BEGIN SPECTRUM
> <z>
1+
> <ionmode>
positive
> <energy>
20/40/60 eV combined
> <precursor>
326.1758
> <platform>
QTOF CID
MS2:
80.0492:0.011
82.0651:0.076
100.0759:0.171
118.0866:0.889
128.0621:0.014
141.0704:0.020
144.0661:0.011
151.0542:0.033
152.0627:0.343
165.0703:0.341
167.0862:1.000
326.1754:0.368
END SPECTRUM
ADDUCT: [M+H]+
FORMULA: C20H23NO3
FRAGMENTS: 167.0862 C13H11+, 165.0703 C13H9+, 118.0866 C5H12NO2+, 100.0759 C5H10NO+, 82.0651 C5H8N+
GROUPS: amide, alcohol, benzene ring, pyrrolidine
SMILES: O=C(CC(c1ccccc1)c1ccccc1)N1CC(O)CC1CO
NAME: 1-[(2S,4R)-4-hydroxy-2-(hydroxymethyl)pyrrolidin-1-yl]-3,3-diphenylpropan-1-one
